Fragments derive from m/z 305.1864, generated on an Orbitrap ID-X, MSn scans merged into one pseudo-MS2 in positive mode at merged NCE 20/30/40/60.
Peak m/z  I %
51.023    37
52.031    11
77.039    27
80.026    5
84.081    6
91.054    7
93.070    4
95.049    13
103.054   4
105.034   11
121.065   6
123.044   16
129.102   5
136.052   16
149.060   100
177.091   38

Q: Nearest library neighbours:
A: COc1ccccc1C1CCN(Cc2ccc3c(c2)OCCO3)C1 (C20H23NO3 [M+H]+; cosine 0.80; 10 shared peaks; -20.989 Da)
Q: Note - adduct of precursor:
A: [M+H]+
Q: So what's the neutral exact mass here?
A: 304.1787
Q: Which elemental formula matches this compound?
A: C17H24N2O3
Q: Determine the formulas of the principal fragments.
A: 177.091 C11H13O2+; 149.060 C9H9O2+; 136.052 C8H8O2+; 123.044 C7H7O2+; 95.049 C6H7O+; 77.039 C6H5+; 52.031 C4H4+; 51.023 C4H3+
Q: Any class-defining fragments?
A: 91.054 = benzyl/tropylium; 84.081 = tetrahydropyridinium (piperidine type); 77.039 = phenyl
Q: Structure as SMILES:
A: CCC(NC(=O)C1CCCNC1)c1ccc2c(c1)OCCO2
